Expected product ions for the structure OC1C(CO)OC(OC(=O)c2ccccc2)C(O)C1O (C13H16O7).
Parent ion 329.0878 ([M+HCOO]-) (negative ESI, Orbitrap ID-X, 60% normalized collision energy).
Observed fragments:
- abundant (30-100%): 44.998 [CHO2-]
- less abundant (5-30%): 121.029 [C7H5O2-]
